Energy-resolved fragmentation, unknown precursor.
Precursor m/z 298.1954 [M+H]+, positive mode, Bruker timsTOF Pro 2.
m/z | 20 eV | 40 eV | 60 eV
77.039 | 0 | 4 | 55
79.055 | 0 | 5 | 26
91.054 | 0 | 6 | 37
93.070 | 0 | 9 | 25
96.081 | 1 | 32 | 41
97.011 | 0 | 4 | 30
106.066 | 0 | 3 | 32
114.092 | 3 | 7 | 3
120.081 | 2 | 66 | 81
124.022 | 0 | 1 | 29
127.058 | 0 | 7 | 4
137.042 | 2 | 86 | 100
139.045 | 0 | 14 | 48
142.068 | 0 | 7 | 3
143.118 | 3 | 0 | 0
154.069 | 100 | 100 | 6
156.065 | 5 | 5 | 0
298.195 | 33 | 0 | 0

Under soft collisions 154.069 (C8H12NS+) leads; under hard collisions 137.042 (C8H9S+) leads.
Molecular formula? C15H27N3OS. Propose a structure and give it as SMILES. CCN1CCOC(CNCc2cnc(C(C)(C)C)s2)C1. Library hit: [(2-tert-butyl-1,3-thiazol-5-yl)methyl][(4-ethylmorpholin-2-yl)methyl]amine.
